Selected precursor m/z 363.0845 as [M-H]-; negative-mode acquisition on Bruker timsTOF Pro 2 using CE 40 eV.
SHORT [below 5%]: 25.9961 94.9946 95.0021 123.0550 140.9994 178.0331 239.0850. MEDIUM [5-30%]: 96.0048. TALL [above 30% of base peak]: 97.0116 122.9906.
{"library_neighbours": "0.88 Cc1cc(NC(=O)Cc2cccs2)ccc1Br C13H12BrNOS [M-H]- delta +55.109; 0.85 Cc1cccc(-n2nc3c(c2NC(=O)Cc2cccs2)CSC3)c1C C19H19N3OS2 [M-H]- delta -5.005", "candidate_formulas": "C17H20N2O3S2 (+0.7 ppm), C16H23Cl2FN2S (-6.9 ppm), C9H21FN4O6S2 (+8.6 ppm), C11H18FN6O3PS (+9.6 ppm); 136 CHNOPSFCl formulas within 10 ppm", "formula": "C17H20N2O3S2", "smiles": "O=C(Cc1cccs1)NCC1CN(C(=O)Cc2cccs2)CCO1"}
